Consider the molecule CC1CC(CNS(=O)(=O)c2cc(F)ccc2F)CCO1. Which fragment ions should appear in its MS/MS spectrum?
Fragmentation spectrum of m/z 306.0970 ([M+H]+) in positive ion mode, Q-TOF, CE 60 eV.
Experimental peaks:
m/z = 78.0436,79.0553,92.0504,101.0195,113.0205,141.0272
Height = 3,3,6,5,100,8
